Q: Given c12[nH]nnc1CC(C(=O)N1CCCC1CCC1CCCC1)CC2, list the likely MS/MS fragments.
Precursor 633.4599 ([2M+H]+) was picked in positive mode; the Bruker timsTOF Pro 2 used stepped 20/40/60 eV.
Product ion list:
peakList = [(317.2340, 1.00, "C18H29N4O+"), (289.2277, 0.60), (98.0604, 0.04, "C5H8NO+"), (168.1742, 0.04, "C11H22N+")]
Ion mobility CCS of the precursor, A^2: 264.1
